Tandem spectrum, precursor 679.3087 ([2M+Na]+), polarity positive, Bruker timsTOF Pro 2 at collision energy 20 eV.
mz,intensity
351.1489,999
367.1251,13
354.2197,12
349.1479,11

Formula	C19H21FN2O2
